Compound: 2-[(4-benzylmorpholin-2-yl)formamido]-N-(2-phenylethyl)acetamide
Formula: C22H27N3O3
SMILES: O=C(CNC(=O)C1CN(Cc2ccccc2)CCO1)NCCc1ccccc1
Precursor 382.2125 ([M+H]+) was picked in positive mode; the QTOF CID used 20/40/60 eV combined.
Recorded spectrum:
382.213 (79, C22H28N3O3+), 269.165 (4), 261.124 (5, C14H17N2O3+), 233.130 (7, C13H17N2O2+), 212.145 (4), 195.116 (5), 176.107 (23, C11H14NO+), 169.060 (2, C7H9N2O3+), 122.096 (2, C8H12N+), 120.081 (4, C8H10N+), 112.040 (5, C5H6NO2+), 91.055 (100, C7H7+), 86.061 (2, C4H8NO+)
CCS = 192.1
